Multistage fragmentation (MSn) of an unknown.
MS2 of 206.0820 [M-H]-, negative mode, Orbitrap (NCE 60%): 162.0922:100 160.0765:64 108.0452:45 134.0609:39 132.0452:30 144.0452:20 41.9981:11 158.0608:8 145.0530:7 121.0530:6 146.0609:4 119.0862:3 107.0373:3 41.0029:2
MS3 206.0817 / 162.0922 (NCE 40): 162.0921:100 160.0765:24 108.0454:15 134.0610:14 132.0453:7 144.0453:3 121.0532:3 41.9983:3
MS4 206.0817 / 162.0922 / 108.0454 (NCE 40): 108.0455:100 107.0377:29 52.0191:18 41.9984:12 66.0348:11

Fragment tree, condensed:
C11H12NO3-, minus CO2 gives C10H12NO-, minus C4H6 gives C6H6NO-
formula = C11H13NO3
smiles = O=C(O)c1cc2c([nH]c1=O)CCCCC2
